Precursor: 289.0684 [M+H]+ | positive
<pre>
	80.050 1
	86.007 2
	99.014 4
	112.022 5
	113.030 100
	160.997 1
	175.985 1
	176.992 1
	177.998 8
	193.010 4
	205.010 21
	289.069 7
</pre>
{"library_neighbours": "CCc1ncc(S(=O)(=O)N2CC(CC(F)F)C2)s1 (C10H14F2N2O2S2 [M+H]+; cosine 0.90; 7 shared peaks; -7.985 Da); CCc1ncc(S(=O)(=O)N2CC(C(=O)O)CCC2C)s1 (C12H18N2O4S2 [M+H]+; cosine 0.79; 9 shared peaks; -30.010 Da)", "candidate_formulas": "C8H9FN6O5 (-2.5 ppm), C9H21O4PS2 (-2.7 ppm), C11H16N2O3S2 (+3.1 ppm), C11H10F6O2 (+9.1 ppm); 54 CHNOPSFCl formulas within 10 ppm", "formula": "C11H16N2O3S2", "precursor_ion": "C11H17N2O3S2+", "groups": "sulfonamide; thiazole", "smiles": "CCc1ncc(S(=O)(=O)N2CC3(CCOC3)C2)s1", "instrument": "Bruker timsTOF Pro 2", "collision_energy": "40 eV", "ccs": "168.7"}
